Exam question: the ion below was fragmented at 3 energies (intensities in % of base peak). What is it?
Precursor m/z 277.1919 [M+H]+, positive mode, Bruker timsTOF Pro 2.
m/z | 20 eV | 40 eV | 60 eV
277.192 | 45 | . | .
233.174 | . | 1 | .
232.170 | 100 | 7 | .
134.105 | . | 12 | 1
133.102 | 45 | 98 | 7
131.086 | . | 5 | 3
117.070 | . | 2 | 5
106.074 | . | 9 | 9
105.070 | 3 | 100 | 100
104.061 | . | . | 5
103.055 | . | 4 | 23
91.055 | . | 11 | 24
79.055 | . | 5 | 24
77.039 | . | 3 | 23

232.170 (C15H22NO+) dominates at low energy and 105.070 (C8H9+) at high energy.
{"fragments": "232.170 C15H22NO+; 133.102 C10H13+; 105.070 C8H9+; 103.055 C8H7+; 91.055 C7H7+; 79.055 C6H7+; 77.039 C6H5+", "formula": "C16H24N2O2", "smiles": "C(Cc1ccc(CC)cc1)N1CCOC(C)C1C(N)=O", "name": "(2R,3S)-4-[2-(4-ethylphenyl)ethyl]-2-methylmorpholine-3-carboxamide"}
